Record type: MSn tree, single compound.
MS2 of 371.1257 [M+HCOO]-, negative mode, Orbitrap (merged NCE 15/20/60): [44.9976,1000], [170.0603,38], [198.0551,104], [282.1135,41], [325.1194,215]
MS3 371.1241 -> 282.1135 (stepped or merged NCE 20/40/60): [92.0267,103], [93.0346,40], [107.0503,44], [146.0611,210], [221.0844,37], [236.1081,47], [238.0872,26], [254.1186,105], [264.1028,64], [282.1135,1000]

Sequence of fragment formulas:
C19H19N2O6- -(C2H3NO3)-> C17H16NO3-
- Formula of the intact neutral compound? C18H18N2O4
- What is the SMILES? Cn1c(C(=O)NCC2CCCO2)cc2c(=O)oc3ccccc3c21
- Common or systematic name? 1-METHYL-4-OXO-N-[(OXOLAN-2-YL)METHYL]-1H,4H-CHROMENO[4,3-B]PYRROLE-2-CARBOXAMIDE
